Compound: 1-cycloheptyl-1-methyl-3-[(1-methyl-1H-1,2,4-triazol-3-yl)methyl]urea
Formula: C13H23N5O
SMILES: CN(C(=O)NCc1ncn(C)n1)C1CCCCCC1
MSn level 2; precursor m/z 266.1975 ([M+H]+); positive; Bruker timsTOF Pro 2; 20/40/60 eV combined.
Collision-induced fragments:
LARGE (>30%): 96.0562 [C4H6N3+] 97.1017 [C7H13+] 113.0827 [C4H9N4+] 128.1438 [C8H18N+] 139.0619 [C5H7N4O+]
MEDIUM (5-30%): 154.1231 [C9H16NO+] 266.1981 [C13H24N5O+]
SMALL (<5%): 170.1043 [C6H12N5O+]
